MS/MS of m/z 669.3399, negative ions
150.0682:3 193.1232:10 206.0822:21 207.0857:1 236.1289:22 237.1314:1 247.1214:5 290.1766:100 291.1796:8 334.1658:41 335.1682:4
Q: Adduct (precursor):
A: [2M-H]-
Q: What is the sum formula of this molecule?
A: C18H25NO5
Q: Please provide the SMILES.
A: CCCOc1ccc(C(=O)N2CCC(C(=O)O)C2)cc1OCCC
Q: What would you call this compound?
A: 1-(3,4-dipropoxybenzoyl)pyrrolidine-3-carboxylic acid
Q: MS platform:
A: Bruker timsTOF Pro 2
Q: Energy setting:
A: 60 eV
Q: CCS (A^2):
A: 254.0
